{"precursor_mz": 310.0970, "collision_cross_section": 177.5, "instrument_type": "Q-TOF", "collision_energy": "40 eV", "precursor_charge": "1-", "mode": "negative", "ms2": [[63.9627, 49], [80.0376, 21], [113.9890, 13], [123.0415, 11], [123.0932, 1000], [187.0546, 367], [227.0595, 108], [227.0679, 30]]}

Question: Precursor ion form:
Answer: [M-H]-
Question: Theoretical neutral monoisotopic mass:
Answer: 311.1052
Question: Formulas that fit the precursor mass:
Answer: C15H13F4N3 (-0.9 ppm), C12H17N5O3S (-3.0 ppm), C14H21Cl2F2N (+7.6 ppm), C15H13N5O3 (+7.8 ppm); 41 CHNOPSFCl formulas within 10 ppm
Question: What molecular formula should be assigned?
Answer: C12H17N5O3S
Question: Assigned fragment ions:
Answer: 187.0546 C7H11N2O2S-; 123.0932 C7H11N2-; 63.9627 O2S-
Question: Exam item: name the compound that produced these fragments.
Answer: N-(5-cyclopropyl-1,2,4-oxadiazol-3-yl)-1-(2-methylpropyl)-1H-imidazole-4-sulfonamide
Question: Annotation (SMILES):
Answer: CC(C)Cn1cnc(S(=O)(=O)Nc2noc(C3CC3)n2)c1
